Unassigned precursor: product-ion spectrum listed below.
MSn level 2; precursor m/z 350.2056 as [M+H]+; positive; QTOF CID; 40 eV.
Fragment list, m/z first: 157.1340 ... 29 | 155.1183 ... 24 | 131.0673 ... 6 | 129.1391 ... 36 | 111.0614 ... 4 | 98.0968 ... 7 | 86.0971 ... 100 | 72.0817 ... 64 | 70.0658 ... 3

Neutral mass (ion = [M+H]+): 350.2056 - 1.0073 = 349.1983 Da.
Formula: C16H26F3N3O2, +1.8 ppm, RDBE 4 (one of 30 candidates at 10 ppm).
Sub-formulas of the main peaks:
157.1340 C8H17N2O+, loss of C8H10F3NO
155.1183 C8H15N2O+, loss of C8H12F3NO
129.1391 C7H17N2+, loss of C9H10F3NO2
86.0971 C5H12N+, loss of C11H15F3N2O2
72.0817 C4H10N+, loss of C12H17F3N2O2
Parts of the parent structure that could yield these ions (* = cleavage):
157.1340 *N1CCCN(CCC)C(=O)C1
155.1183 *N1CCCN(CCC)C(=O)C1
86.0971 *CCN(*)CCC
72.0817 *CN(*)CCC
Formula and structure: C16H26F3N3O2; CCCN1CCCN(C(=O)NC2CCCC(C(F)(F)F)C2)CC1=O
